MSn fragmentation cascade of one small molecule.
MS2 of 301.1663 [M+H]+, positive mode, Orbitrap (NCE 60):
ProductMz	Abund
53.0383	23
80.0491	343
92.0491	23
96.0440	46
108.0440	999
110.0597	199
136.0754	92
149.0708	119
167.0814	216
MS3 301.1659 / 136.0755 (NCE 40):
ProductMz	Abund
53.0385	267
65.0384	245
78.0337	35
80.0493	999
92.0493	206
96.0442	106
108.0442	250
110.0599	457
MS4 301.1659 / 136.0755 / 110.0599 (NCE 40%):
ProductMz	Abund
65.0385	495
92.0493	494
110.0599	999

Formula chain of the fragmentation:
C16H21N4O2+, minus C8H11N3O gives C8H10NO+, minus C2H2 gives C6H8NO+
Formula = C16H20N4O2
Smiles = CCOc1ncccc1CNC(=O)c1n[nH]c2c1CCCC2
Name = N-[(2-ETHOXYPYRIDIN-3-YL)METHYL]-4,5,6,7-TETRAHYDRO-1H-INDAZOLE-3-CARBOXAMIDE
